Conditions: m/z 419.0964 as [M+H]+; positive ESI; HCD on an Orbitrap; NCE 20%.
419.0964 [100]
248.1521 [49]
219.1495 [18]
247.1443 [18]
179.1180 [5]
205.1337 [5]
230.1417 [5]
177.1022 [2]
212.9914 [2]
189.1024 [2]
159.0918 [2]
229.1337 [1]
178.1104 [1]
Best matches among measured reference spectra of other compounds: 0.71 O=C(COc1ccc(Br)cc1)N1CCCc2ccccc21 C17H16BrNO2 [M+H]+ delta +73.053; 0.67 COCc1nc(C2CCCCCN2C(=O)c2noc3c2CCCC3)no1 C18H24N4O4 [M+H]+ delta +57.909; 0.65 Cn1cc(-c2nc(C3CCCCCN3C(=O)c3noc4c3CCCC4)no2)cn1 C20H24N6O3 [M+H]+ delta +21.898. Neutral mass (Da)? 418.0892. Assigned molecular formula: C20H23BrN2O3. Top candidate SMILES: c1(Br)ccc(OC(C)(C)C(=O)Nc2ccccc2N2CCOCC2)cc1.
